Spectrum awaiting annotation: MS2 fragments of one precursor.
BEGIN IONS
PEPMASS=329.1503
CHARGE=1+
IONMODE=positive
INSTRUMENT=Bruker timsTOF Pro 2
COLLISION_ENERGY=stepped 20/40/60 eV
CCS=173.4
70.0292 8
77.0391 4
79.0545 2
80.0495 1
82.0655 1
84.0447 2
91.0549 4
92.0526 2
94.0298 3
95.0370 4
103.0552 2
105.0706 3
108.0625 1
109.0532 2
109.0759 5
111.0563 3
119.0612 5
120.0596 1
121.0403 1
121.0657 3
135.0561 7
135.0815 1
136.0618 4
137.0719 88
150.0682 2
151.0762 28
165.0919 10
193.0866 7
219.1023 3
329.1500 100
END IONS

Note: [M+H]+ assumed; M = 329.1503 - 1.0073 = 328.1430 Da.
A 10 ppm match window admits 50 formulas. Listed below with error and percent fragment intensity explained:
C11H20N8O2S +0.1 ppm, 96%
C15H21FN2O5 -1.3 ppm, 96%
C18H20N2O4 +2.2 ppm, 95%
C13H21ClN6O2 +4.8 ppm, 95%
C11H17FN8O3 +6.9 ppm, 98%
Fragment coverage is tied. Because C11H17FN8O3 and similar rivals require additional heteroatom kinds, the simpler C18H20N2O4 is chosen (+2.2 ppm; RDBE 10).
Working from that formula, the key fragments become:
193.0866 C11H13O3+, loss of C7H8N2O
165.0919 C10H13O2+, loss of C8H8N2O2
151.0762 C9H11O2+, loss of C9H10N2O2
137.0719 C7H9N2O+, loss of C11H12O3
135.0561 C7H7N2O+, loss of C11H14O3
109.0759 C6H9N2+, loss of C12H12O4
70.0292 C3H4NO+, loss of C15H17NO3
Conclusion: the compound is c1c(CCC(=O)N2CCOc3ccncc32)cc(OC)cc1OC, formula C18H20N2O4.
